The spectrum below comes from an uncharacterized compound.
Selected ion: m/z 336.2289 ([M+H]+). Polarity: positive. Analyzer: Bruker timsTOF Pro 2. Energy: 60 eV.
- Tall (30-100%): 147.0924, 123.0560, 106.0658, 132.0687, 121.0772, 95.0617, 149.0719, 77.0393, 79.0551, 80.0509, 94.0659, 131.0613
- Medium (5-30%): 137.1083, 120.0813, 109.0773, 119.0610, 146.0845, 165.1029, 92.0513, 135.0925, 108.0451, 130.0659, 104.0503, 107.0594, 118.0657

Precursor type [M+H]+; M(neutral) = 336.2289 - 1.0073 = 335.2216 Da.
Even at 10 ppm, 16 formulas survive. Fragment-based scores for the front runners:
C18H29N3O3 +2.2 ppm, 87%
C16H26FN7 -5.2 ppm, 68%
C11H26FN9O2 +6.8 ppm, 36%
The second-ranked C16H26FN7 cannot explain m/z 123.0560, whereas C18H29N3O3 assigns it as C6H7N2O+.
Consensus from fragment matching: C18H29N3O3 (+2.2 ppm error, RDBE 6).
Assigned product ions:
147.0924 C9H11N2+, loss of C9H19NO3
132.0687 C8H8N2+, loss of C10H22NO3
123.0560 C6H7N2O+, loss of C12H23NO2
121.0772 C7H9N2+, loss of C11H21NO3
106.0658 C7H8N+, loss of C11H22N2O3
Formula C18H29N3O3 - structure Cn1cc(C(=O)NCC(O)C2CCCCC2)c(C2CCOCC2)n1.
